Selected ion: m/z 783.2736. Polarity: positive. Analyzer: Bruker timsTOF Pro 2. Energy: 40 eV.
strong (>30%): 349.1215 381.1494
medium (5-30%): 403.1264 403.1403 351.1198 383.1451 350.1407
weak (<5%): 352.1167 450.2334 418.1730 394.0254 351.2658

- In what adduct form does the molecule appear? [2M+Na]+
- What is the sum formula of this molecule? C18H24N2O5S
- Proposed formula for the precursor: C36H48N4NaO10S2+
- Give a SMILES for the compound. c1ccccc1S(=O)(=O)NC(C)C(=O)NC1C2CCC(C2)C1C(=O)OC
